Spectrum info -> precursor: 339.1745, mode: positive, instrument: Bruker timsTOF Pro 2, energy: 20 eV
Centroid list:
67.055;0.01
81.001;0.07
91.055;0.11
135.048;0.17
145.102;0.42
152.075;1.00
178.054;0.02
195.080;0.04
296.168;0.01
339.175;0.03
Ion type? [M+H]+
What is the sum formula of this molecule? C17H26N2O3S
Molecular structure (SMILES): c1ccccc1C(NC(=O)NC(C)CCS(C)(=O)=O)C1CCC1
Can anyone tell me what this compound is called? 1-[cyclobutyl(phenyl)methyl]-3-(4-methanesulfonylbutan-2-yl)urea
